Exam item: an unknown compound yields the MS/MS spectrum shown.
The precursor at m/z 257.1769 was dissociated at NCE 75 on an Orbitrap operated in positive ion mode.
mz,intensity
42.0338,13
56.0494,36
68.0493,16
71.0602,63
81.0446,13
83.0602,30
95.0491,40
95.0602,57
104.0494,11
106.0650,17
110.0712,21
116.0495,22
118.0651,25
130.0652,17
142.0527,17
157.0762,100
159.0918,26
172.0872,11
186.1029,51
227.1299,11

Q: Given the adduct [M+H]+, what is the neutral mass? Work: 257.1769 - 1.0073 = 256.1696 Da.
Formula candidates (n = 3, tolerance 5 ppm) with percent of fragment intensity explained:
C12H21FN4O -1.2 ppm, 53%
C15H20N4 +3.2 ppm, 93%
C14H25ClN2 -3.9 ppm, 38%
The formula C15H20N4 best accounts for the observed fragments, at +3.2 ppm and RDBE 8.
Which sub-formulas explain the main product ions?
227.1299 C13H15N4+, loss of C2H6
118.0651 C8H8N+, loss of C7H13N3
106.0650 C7H8N+, loss of C8H13N3
104.0494 C7H6N+, loss of C8H15N3
42.0338 C2H4N+, loss of C13H17N3
Assign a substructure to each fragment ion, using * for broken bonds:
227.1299 *N(c1ccccc1)c1cc(=NC)n(C)c(C)n1
118.0651 *N(CC)c1ccccc1
106.0650 *CN(*)c1ccccc1
104.0494 *CN(*)c1ccccc1
Answer: N-ethyl-1,2-dimethyl-6-methylimino-N-phenylpyrimidin-4-amine; C15H20N4; CCN(c1ccccc1)c1cc(=NC)n(C)c(C)n1
